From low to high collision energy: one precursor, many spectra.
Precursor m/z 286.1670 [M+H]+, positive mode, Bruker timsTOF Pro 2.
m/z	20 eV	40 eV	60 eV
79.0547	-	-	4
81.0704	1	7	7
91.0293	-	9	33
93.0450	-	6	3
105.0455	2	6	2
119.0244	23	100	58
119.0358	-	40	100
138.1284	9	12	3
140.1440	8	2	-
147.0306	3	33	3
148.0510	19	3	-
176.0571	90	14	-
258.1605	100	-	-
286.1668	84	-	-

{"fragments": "176.0571 C7H6N5O+; 147.0306 C6H3N4O+; 138.1284 C9H16N+; 119.0358 C5H3N4+", "formula": "C15H19N5O", "name": "3,3-dimethyl-1-{1H-[1,2,3]triazolo[4,5-b]pyridine-5-carbonyl}-octahydrocyclopenta[b]pyrrole", "smiles": "CC1(C)CN(C(=O)c2ccc3[nH]nnc3n2)C2CCCC21"}
